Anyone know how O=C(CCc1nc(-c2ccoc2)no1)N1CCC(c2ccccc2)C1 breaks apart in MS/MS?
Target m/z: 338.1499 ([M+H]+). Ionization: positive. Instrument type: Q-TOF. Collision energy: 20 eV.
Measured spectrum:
| m/z | rel. int. | ion |
|---|---|---|
| 91.0545 | 4 | C7H7+ |
| 100.0395 | 5 |  |
| 131.0860 | 16 | C10H11+ |
| 148.1126 | 3 | C10H14N+ |
| 152.0706 | 2 |  |
| 163.0504 | 4 | C8H7N2O2+ |
| 191.0454 | 6 | C9H7N2O3+ |
| 230.1179 | 100 |  |
| 338.1501 | 36 | C19H20N3O3+ |
